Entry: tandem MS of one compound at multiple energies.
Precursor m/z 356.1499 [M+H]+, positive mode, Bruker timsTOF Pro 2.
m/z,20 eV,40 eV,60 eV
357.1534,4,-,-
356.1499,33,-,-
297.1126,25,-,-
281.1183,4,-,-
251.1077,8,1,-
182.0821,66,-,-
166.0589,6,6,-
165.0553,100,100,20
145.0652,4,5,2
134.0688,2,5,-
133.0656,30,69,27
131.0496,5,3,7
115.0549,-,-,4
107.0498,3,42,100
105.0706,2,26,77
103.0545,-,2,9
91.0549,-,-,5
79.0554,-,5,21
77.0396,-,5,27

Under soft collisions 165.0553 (C9H9O3+) leads; under hard collisions 107.0498 (C7H7O+) leads.
- Anyone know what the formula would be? C20H21NO5
- Tentative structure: O=C(O)COc1cccc(CNC(=O)CC2CCOc3ccccc32)c1
